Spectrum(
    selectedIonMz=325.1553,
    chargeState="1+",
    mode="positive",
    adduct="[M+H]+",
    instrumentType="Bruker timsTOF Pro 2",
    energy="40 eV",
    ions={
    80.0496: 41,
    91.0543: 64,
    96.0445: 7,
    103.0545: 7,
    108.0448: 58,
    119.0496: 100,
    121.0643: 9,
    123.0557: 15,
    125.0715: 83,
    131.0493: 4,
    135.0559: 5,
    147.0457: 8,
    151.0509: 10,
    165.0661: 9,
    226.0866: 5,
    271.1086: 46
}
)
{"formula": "C19H20N2O3", "diagnostic_ions": "91.0543 = benzyl/tropylium", "smiles": "O=C(NCc1ccnc(OCC2CC2)c1)C1Cc2ccccc2O1", "name": "N-{[2-(cyclopropylmethoxy)pyridin-4-yl]methyl}-2,3-dihydro-1-benzofuran-2-carboxamide"}
